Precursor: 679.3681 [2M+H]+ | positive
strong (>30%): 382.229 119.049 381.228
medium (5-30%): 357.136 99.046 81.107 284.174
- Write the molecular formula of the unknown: C17H21N7O
- Which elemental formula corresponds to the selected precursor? C34H43N14O2+
- Annotated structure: Cc1nnc2n1CC(C(N)=O)N(CCc1nc3ccccc3n1C)C2
- Which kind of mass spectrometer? Bruker timsTOF Pro 2
- CE: stepped 20/40/60 eV
- CCS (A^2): 263.8
